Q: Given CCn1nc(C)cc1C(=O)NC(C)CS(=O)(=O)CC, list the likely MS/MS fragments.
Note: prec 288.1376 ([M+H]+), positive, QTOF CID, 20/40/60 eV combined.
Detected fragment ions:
{"peakList": {"83.061": [3, "C4H7N2+"],"95.061": [14, "C5H7N2+"],"96.068": [19, "C5H8N2+"],"108.056": [15, "C5H6N3+"],"108.068": [4, "C6H8N2+"],"109.040": [100, "C5H5N2O+"],"109.076": [6, "C6H9N2+"],"111.092": [10, "C6H11N2+"],"123.092": 3,"124.100": 5,"135.048": [7, "C5H11O2S+"],"137.071": [56, "C7H9N2O+"],"137.108": 14,"152.075": [3, "C5H14NO2S+"],"166.098": [6, "C8H12N3O+"],"242.096": [2, "C10H16N3O2S+"],"260.107": [5, "C10H18N3O3S+"],"288.139": [92, "C12H22N3O3S+"]}}
